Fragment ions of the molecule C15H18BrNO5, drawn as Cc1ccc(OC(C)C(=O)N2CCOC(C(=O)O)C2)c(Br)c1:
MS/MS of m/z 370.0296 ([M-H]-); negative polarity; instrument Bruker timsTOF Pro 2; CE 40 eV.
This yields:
78.919:409
130.050:63
184.961:1000
